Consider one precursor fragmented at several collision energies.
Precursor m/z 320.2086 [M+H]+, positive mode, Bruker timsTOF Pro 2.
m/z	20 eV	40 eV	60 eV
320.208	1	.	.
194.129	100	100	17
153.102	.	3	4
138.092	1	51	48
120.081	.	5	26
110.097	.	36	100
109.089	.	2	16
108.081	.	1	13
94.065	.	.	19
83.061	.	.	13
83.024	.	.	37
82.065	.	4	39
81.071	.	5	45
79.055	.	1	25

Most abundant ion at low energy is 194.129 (C10H16N3O+); at high energy it is 110.097 (C7H12N+).
1. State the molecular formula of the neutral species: C16H25N5O2
2. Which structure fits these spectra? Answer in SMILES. Cc1noc(C2CCN(C(C)c3nc(C(C)(C)C)no3)CC2)n1
3. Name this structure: 1-[1-(3-tert-butyl-1,2,4-oxadiazol-5-yl)ethyl]-4-(3-methyl-1,2,4-oxadiazol-5-yl)piperidine
